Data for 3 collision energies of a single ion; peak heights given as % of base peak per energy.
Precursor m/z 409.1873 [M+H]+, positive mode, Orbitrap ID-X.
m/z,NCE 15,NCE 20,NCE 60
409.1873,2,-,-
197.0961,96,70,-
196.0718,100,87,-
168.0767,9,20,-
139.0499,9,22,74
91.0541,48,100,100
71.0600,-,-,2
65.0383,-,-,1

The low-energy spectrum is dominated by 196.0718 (C8H10N3O3+), the high-energy spectrum by 91.0541 (C7H7+).
Fragments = 197.0961 C14H13O+, 196.0718 C8H10N3O3+, 168.0767 C7H10N3O2+, 139.0499 C6H7N2O2+, 91.0541 C7H7+
Formula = C22H24N4O4
Smiles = COc1nn(C)cc1C(=O)NCC(=O)NCc1ccc(OCc2ccccc2)cc1
